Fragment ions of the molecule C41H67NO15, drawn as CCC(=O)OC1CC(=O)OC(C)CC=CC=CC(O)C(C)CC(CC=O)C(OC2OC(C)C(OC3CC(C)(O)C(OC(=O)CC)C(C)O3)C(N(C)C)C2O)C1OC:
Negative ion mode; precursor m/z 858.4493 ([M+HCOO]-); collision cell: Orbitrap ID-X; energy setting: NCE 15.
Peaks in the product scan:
mz,intensity,formula
73.029,999,C3H5O2-
101.060,217,C5H9O2-
129.055,581,C6H9O3-
172.097,177,C8H14NO3-
173.081,457,C8H13O4-
217.107,212,C10H17O5-
